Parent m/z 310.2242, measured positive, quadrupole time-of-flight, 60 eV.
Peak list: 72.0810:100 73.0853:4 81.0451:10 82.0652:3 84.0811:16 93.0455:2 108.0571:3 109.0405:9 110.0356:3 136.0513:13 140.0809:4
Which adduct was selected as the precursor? [M+H]+
What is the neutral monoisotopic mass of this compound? 309.2165
Which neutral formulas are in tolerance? C15H27N5O2 (+1.5 ppm), C12H28FN5O3 (-2.2 ppm), C10H28ClN9 (+4.2 ppm), C14H32ClN3O2 (-4.5 ppm); 8 CHNOPSFCl formulas within 10 ppm
Molecular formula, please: C15H27N5O2
Looking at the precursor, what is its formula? C15H28N5O2+
Rings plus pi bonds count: 5
Identify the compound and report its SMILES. CCN(C)CC1CCN(C(=O)Nc2cnn(CCOC)c2)C1
